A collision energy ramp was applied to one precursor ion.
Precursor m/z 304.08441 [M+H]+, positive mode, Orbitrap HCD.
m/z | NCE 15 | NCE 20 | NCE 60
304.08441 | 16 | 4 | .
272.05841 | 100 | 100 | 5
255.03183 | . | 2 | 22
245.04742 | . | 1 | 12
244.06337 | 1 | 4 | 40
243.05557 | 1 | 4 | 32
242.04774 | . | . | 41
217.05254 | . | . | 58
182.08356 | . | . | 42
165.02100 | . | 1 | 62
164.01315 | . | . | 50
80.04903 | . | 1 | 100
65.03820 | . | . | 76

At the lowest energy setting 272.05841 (C14H11ClN3O+) is the base peak; at the highest, 80.04903 (C5H6N+) is.
Fragmentation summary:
272.05841 C14H11ClN3O+; 255.03183 C14H8ClN2O+; 244.06337 C13H11ClN3+; 242.04774 C13H9ClN3+; 165.02100 C8H6ClN2+; 80.04903 C5H6N+; 65.03820 C5H5+
Chemical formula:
C15H14ClN3O2
What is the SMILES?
COC(CNc1ncnc2ccc(Cl)cc12)c1ccco1
